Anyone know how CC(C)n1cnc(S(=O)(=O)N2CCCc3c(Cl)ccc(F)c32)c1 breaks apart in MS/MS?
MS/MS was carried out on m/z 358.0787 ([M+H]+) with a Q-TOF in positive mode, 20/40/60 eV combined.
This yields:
x = 135.049, y = 34 / x = 148.056, y = 69, ann = C9H7FN+ / x = 149.064, y = 73 / x = 150.072, y = 39, ann = C9H9FN+ / x = 157.044, y = 23 / x = 170.017, y = 39, ann = C8H6ClFN+ / x = 173.039, y = 59 / x = 175.054, y = 21 / x = 184.033, y = 625 / x = 185.041, y = 1000 / x = 358.079, y = 317, ann = C15H18ClFN3O2S+
Collision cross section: 179.9
